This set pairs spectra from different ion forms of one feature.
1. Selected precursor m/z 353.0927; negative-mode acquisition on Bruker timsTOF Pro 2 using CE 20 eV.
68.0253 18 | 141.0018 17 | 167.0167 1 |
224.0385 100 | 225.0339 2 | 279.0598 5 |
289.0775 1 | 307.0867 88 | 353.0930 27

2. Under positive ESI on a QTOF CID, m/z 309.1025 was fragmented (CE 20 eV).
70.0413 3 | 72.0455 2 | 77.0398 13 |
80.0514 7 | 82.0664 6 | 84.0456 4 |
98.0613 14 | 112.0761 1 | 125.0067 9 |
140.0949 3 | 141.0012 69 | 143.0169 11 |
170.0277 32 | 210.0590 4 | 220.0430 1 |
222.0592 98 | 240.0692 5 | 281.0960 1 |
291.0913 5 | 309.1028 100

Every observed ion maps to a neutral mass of 308.0945 from 353.0927 as [M+HCOO]-, 308.0952 from 309.1025 as [M+H]+.
- What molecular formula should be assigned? C13H16N4O3S
- Main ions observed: from the [M+HCOO]- precursor, 307.0867 C13H15N4O3S-; 224.0385 C10H10NO3S-; 141.0018 C6H5O2S-; 68.0253 C2H2N3-
- Proposed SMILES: O=S(=O)(c1ccccc1)N1CCC(O)(Cn2ccnn2)C1
